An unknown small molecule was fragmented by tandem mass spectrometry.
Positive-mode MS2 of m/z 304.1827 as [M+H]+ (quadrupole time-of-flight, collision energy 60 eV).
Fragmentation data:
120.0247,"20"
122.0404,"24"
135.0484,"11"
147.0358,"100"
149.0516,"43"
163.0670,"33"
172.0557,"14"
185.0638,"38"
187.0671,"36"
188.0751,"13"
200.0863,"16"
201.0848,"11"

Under [M+H]+, neutral M equals 304.1827 - 1.0073 = 303.1754 Da.
With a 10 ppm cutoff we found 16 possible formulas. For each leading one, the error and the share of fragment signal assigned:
C17H22FN3O +2.4 ppm, 100%
C16H27ClFNO -3.6 ppm, 66%
C10H19F2N9 +7.5 ppm, 45%
C12H25N5O2S +8.3 ppm, 97%
Formula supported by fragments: C17H22FN3O, +2.4 ppm, RDBE 8.
Top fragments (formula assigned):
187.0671 C11H8FN2+, loss of C6H15NO
185.0638 C12H8FN+, loss of C5H15N2O
163.0670 C9H8FN2+, loss of C8H15NO
149.0516 C8H6FN2+, loss of C9H17NO
147.0358 C8H4FN2+, loss of C9H19NO
122.0404 C7H5FN+, loss of C10H18N2O
120.0247 C7H3FN+, loss of C10H20N2O
Fragment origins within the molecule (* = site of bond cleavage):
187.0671 *CCN(CC*)c1ccc(F)cc1C#N
122.0404 *c1ccc(F)cc1C#N
120.0247 *c1ccc(F)cc1C#N
The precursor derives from 5-fluoro-2-{4-[(morpholin-4-yl)methyl]piperidin-1-yl}benzonitrile (C17H22FN3O), SMILES N#Cc1cc(F)ccc1N1CCC(CN2CCOCC2)CC1.
